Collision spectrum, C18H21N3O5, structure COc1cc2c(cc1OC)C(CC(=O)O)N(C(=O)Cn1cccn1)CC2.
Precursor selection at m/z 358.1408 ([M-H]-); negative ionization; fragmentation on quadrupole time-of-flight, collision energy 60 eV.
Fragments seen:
low abundance [≤ 5 %]: 119.050 [C8H7O-] | less abundant [5–30 %]: 146.037 [C7H4N3O-],162.068 [C8H8N3O-] | abundant [> 30 %]: 147.045 [C9H7O2-]
CCS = 186.9
